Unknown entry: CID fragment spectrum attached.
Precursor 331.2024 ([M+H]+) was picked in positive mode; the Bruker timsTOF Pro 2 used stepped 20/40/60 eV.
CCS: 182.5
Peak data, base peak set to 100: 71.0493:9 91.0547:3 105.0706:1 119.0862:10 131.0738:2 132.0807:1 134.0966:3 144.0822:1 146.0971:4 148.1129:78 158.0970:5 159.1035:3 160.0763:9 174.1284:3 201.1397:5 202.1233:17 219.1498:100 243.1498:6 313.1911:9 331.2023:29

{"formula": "C19H26N2O3", "smiles": "Cc1cc(C)c(N2CCC(NC(=O)CC3CCCO3)C2=O)c(C)c1"}
